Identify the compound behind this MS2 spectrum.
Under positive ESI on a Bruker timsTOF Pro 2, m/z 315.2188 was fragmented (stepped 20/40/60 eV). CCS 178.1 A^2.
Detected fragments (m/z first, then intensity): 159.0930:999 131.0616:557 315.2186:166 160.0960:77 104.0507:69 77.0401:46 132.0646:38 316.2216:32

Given [M+H]+, one obtains M = 315.2188 - 1.0073 = 314.2115 Da.
Mass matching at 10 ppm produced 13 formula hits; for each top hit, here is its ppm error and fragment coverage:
C15H27FN4O2 -0.9 ppm, 9%
C18H26N4O +2.7 ppm, 92%
C8H24F2N10O +4.0 ppm, 57%
The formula C18H26N4O best accounts for the observed fragments, at +2.7 ppm and RDBE 8.
Diagnostic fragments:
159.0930 C10H11N2+, loss of C8H16N2O
131.0616 C8H7N2+, loss of C10H20N2O
104.0507 C7H6N+, loss of C11H21N3O
77.0401 C6H5+, loss of C12H22N4O; phenyl
Assign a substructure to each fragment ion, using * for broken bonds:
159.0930 *Cc1nn(CC)c2ccccc12
The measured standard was 2-{1-[(1-ethyl-1H-indazol-3-yl)methyl]piperidin-4-yl}-N-methylacetamide (C18H26N4O), SMILES n1(CC)nc(CN2CCC(CC(=O)NC)CC2)c2ccccc21.
